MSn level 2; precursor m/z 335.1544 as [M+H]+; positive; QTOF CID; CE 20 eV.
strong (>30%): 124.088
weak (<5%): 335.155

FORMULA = C16H22N4O2S
SMILES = Cc1nc(C(C)(C)NS(=O)(=O)c2ccc3c(c2)CCCC3)n[nH]1
